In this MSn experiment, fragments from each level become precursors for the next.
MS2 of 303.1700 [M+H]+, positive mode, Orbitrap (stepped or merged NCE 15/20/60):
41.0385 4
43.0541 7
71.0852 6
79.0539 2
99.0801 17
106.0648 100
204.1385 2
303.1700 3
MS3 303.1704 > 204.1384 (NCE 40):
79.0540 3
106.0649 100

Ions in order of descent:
C17H23N2O3+ -(C4H5NO2)-> C13H18NO+
{"formula": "C17H22N2O3", "name": "N-[(2,5-dioxopyrrolidin-1-yl)methyl]-N-phenylhexanamide", "smiles": "CCCCCC(=O)N(CN1C(=O)CCC1=O)c1ccccc1"}
